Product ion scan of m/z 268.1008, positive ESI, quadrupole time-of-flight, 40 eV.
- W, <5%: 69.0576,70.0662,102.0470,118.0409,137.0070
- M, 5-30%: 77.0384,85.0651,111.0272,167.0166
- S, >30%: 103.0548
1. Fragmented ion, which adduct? [M+H]+
2. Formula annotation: C13H17NO3S
3. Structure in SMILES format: COC1CC(NC2CS(=O)(=O)c3ccccc32)C1
